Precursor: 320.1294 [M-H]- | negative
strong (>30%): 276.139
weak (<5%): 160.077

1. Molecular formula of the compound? C20H19NO3
2. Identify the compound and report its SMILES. C1C(C(=O)O)c2ccccc2CN1C(=O)C1Cc2ccccc2C1
3. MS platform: Bruker timsTOF Pro 2
4. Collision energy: 20 eV
5. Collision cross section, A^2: 193.2
